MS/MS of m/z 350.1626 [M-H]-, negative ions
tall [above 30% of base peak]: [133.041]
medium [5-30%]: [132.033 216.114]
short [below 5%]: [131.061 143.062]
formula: C19H21N5O2
rdbe: 12
groups: amide; benzene ring; piperidine; imidazole; pyrazole
name: 1-(1-{1H,4H,5H,6H-cyclopenta[c]pyrazole-3-carbonyl}piperidin-4-yl)-2,3-dihydro-1H-1,3-benzodiazol-2-one
smiles: O=C(c1n[nH]c2c1CCC2)N1CCC(n2c(=O)[nH]c3ccccc32)CC1
instrument: Bruker timsTOF Pro 2
collision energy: 60 eV
ccs: 191.7
